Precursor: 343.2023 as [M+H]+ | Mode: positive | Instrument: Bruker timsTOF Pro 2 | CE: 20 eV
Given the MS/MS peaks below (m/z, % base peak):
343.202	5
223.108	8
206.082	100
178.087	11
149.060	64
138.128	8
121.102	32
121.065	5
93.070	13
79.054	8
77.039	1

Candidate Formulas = C15H29F3N2OS (-0.7 ppm), C20H26N2O3 (+2.0 ppm), C17H33ClF2S (-2.7 ppm), C15H27ClN6O (+4.5 ppm), C17H30N2O3S (-7.9 ppm); 40 CHNOPSFCl formulas within 10 ppm
Formula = C20H26N2O3
Smiles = CCOc1ccccc1C(=O)NCC(=O)N1CC2(CCC2)C1C1CC1
